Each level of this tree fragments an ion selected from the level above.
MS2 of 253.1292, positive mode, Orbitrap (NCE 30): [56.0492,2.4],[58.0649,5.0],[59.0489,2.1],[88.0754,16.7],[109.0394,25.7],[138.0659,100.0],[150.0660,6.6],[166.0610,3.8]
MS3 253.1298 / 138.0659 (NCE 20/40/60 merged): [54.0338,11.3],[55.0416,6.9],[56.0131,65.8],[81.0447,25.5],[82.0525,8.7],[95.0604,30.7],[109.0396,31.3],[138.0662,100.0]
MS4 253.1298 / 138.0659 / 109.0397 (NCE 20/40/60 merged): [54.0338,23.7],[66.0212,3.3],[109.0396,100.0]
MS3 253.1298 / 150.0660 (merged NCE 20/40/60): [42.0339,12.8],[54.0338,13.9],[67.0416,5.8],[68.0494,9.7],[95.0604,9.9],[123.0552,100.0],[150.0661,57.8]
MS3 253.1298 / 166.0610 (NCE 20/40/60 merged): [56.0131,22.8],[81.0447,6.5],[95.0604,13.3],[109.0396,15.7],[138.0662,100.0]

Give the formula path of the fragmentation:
C11H17N4O3+, minus C5H9NO2 gives C6H8N3O+, minus CH3N gives C5H5N2O+
C11H17N4O3+, minus C4H9NO2 gives C7H8N3O+
C11H17N4O3+, minus C4H9NO gives C7H8N3O2+
Give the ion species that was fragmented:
[M+H]+
Formula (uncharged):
C11H16N4O3
Q: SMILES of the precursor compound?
COCCN1CN(C(=O)c2ccnn2C)CC1=O
